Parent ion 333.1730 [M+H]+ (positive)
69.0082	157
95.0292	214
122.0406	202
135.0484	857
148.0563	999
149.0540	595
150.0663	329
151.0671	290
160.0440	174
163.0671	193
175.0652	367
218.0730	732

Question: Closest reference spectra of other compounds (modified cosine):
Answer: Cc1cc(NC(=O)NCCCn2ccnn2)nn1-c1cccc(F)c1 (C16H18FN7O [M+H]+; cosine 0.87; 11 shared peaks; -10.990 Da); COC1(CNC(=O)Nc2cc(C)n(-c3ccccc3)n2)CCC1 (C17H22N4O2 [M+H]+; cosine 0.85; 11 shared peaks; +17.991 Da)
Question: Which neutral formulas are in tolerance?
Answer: C17H21FN4O2 (+2.6 ppm), C13H26F2O7 (+3.2 ppm), C10H18F2N10O (+7.3 ppm), C11H26ClFN4O4 (+9.2 ppm); 41 CHNOPSFCl formulas within 10 ppm
Question: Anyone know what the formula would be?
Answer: C17H21FN4O2
Question: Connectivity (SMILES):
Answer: Cc1cc(NC(=O)NC2(C)CCOCC2)nn1-c1cccc(F)c1
Question: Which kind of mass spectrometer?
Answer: Bruker timsTOF Pro 2
Question: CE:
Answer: 60 eV
Question: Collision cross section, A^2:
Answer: 185.4
